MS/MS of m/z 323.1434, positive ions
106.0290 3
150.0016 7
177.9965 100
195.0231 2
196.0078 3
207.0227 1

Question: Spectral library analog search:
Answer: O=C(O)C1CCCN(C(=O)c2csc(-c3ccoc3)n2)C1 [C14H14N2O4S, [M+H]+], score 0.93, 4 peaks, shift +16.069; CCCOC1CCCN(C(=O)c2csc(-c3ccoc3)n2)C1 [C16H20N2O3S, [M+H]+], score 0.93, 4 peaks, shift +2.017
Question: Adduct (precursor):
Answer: [M+H]+
Question: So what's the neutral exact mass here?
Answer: 322.1351
Question: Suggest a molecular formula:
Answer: C16H22N2O3S
Question: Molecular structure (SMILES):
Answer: CCOC(CCNC(=O)c1csc(-c2ccoc2)n1)C(C)C
Question: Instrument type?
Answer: Bruker timsTOF Pro 2
Question: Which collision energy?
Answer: 40 eV
Question: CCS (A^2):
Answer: 179.1
